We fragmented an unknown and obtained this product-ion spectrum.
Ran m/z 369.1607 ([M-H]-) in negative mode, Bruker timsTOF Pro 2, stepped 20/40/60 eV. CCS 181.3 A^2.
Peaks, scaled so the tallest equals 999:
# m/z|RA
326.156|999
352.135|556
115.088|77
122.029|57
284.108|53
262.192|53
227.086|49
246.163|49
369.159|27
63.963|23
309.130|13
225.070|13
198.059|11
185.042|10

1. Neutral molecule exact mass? 370.1675
2. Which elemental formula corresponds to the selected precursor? C16H25N4O4S-
3. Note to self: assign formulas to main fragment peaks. 352.135 C16H22N3O4S-, 326.156 C15H24N3O3S-, 284.108 C12H18N3O3S-, 122.029 C3H8NO2S-, 115.088 C5H11N2O-
4. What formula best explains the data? C16H26N4O4S
5. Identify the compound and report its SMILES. O=S(=O)(NC(C)C)c1cccc(CNC(=O)C(CCC)NC(N)=O)c1
